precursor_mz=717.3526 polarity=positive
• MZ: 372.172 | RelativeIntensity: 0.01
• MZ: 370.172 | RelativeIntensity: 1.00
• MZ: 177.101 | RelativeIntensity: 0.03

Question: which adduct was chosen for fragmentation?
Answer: [2M+Na]+
Question: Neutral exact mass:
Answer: 347.1821
Question: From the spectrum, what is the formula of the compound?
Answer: C16H24F3N3O2
Question: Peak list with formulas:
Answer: 177.101 C8H14N2NaO+
Question: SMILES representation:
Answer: O=C(NC1CC1)C1CCCN1C(=O)NC(C1CCCC1)C(F)(F)F
Question: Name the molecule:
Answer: N1-(1-cyclopentyl-2,2,2-trifluoroethyl)-N2-cyclopropylpyrrolidine-1,2-dicarboxamide
Question: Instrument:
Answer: Bruker timsTOF Pro 2
Question: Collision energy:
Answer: 20/40/60 eV combined
Question: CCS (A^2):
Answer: 257.6
